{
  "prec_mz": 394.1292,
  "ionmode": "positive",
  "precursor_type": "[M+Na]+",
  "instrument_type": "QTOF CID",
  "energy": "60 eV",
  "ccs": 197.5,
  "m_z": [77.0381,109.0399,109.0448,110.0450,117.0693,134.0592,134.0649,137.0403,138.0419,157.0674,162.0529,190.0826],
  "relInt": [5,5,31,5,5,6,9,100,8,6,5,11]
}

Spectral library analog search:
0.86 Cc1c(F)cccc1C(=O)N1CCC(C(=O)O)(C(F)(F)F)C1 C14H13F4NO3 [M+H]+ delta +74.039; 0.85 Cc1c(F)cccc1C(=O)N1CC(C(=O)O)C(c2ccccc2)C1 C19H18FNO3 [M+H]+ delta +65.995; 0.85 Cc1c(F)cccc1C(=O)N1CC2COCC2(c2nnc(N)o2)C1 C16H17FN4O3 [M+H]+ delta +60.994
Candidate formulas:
C18H18FN5O3 (+1.6 ppm), C13H27ClN3O5P (+6.2 ppm), C15H28ClFNO4P (-7.7 ppm); 78 CHNOPSFCl formulas within 10 ppm
Chemical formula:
C18H18FN5O3
How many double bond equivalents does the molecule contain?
12
Structure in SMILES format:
Cc1ccc(F)c(C(=O)N2CCOCC2c2noc(-c3cnn(C)c3)n2)c1
What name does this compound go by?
4-(2-fluoro-5-methylbenzoyl)-3-[5-(1-methyl-1H-pyrazol-4-yl)-1,2,4-oxadiazol-3-yl]morpholine
